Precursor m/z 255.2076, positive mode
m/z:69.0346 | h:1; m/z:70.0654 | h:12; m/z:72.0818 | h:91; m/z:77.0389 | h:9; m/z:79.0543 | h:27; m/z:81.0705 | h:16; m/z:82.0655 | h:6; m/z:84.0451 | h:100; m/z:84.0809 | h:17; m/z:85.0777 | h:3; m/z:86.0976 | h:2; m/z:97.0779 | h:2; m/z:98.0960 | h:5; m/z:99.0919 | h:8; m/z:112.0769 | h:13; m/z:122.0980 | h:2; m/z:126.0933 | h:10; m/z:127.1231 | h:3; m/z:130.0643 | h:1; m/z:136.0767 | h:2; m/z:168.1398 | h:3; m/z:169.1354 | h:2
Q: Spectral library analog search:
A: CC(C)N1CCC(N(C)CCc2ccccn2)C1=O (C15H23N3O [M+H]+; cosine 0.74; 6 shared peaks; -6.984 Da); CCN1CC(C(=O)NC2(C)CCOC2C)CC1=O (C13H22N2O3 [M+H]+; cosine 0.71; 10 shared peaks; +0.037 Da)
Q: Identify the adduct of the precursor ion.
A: [M+H]+
Q: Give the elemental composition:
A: C14H26N2O2
Q: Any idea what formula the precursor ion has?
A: C14H27N2O2+
Q: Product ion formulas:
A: 84.0451 C4H6NO+, 79.0543 C6H7+, 72.0818 C4H10N+
Q: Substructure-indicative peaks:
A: 70.0654 = pyrrolinium (proline/pyrrolidine immonium)
Q: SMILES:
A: CC(C)N1CCC(N(C)CC2CCCOC2)C1=O
Q: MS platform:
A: Bruker timsTOF Pro 2
Q: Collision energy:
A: 60 eV
Q: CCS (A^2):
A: 159.8
